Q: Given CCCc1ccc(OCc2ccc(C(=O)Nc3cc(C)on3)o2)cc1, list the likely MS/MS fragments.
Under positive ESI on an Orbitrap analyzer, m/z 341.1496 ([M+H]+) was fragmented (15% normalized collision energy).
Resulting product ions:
120.044 / 69%
162.055 / 36%
205.061 / 100%
206.068 / 4%
341.150 / 5%
